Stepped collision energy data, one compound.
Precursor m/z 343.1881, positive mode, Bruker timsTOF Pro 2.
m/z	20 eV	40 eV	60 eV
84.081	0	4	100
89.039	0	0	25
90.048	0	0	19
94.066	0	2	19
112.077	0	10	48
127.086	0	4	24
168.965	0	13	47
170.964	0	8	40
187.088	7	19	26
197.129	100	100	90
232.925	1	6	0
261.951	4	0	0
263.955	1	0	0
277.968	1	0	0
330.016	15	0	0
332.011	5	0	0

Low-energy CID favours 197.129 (C10H17N2O2+), whereas high-energy CID favours 84.081 (C5H10N+).
{"adduct": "[M+H]+", "fragments": "197.129 C10H17N2O2+, 127.086 C6H11N2O+, 112.077 C6H10NO+, 94.066 C6H8N+, 84.081 C5H10N+", "formula": "C17H22N6O2", "name": "1-[4-(5-phenyl-2H-1,2,3,4-tetrazol-2-yl)butanoyl]piperidine-3-carboxamide", "smiles": "NC(=O)C1CCCN(C(=O)CCCn2nnc(-c3ccccc3)n2)C1"}
